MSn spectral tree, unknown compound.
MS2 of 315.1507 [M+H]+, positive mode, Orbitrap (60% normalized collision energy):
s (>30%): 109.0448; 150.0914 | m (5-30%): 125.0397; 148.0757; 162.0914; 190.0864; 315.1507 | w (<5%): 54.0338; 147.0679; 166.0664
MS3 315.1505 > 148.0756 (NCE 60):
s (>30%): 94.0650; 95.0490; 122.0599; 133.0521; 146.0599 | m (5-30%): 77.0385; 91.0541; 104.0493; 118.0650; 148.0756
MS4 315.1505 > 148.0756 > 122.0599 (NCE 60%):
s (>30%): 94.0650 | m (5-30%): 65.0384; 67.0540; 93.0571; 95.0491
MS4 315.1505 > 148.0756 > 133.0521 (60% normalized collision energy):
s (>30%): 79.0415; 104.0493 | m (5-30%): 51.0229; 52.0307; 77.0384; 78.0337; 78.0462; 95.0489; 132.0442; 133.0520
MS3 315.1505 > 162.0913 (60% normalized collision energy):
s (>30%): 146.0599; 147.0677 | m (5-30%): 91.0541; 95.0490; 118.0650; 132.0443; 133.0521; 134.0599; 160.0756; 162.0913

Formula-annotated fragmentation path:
C18H20FN2O2+ -(C9H10FNO)-> C9H10NO+ -(C2H2)-> C7H8NO+
C18H20FN2O2+ -(C9H10FNO)-> C9H10NO+ -(CH3)-> C8H7NO+
C18H20FN2O2+ -(C8H8FNO)-> C10H12NO+
1. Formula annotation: C18H19FN2O2
2. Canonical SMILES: O=C(COc1ccnc2c1CCCC2)NCc1ccccc1F
